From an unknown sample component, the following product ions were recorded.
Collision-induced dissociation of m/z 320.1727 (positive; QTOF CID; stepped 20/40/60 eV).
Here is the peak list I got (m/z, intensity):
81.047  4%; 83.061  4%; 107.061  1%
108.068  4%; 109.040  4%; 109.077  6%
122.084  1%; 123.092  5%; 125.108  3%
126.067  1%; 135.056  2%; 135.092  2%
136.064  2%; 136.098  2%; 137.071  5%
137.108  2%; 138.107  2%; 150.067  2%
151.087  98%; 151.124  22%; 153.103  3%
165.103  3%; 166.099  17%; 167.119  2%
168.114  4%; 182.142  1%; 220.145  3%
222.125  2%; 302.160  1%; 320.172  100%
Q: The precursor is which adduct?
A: [M+H]+
Q: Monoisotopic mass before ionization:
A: 319.1644
Q: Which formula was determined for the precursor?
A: C15H22N5O3+
Q: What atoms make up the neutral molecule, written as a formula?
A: C15H21N5O3
Q: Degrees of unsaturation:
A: 8
Q: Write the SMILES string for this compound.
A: O(c1cn[nH]c1)C1COCC1NC(=O)c1cc(C(C)C)nn1C
Q: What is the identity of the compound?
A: 1-methyl-3-(propan-2-yl)-N-[(3S,4S)-4-(1H-pyrazol-4-yloxy)oxolan-3-yl]-1H-pyrazole-5-carboxamide
